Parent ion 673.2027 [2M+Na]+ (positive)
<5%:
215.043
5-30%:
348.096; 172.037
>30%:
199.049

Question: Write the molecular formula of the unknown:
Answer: C17H15N3O4
Question: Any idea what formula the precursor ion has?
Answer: C34H30N6NaO8+
Question: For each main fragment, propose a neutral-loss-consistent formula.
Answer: 348.096 C17H15N3NaO4+; 199.049 C9H8N2NaO2+; 172.037 C8H7NNaO2+
Question: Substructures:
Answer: amide; methoxy; benzene ring
Question: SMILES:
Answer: COc1ccc(-c2nonc2NC(=O)c2cccc(OC)c2)cc1
Question: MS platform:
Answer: Bruker timsTOF Pro 2
Question: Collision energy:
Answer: 60 eV
Question: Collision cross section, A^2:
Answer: 275.4
